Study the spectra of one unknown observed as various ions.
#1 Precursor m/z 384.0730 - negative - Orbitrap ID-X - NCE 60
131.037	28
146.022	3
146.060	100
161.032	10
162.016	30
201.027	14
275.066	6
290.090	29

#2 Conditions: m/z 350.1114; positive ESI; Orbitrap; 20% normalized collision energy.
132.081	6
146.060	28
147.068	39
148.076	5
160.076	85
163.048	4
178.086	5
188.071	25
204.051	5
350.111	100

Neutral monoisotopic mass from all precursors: 349.1036 from 384.0730 as [M+Cl]-; 349.1041 from 350.1114 as [M+H]+.
- From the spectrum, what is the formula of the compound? C17H14F3N3O2
- Peak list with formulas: from the [M+Cl]- precursor, 290.090 C15H11F3N3-; 146.022 C6H3F3N-
- What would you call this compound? EiM08-38345
- SMILES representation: Cn1ccc2c(OCC(=O)Nc3ccc(C(F)(F)F)nc3)cccc21
